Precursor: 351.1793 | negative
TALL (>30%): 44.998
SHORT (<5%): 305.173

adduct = [M+HCOO]-
candidate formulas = C11H23FN6O3 (-1.5 ppm), C19H27FS (-2.1 ppm), C14H22N6O2 (+2.2 ppm), C12H27N4O3P (-3.2 ppm), C14H30N2OS2 (+3.7 ppm); 8 CHNOPSFCl formulas within 5 ppm
formula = C14H22N6O2
smiles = N(C(=O)Nc1cnn(C(C)(C)C)c1)C(C)(C)c1noc(C)n1
instrument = Orbitrap ID-X
collision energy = merged NCE 15/20/60
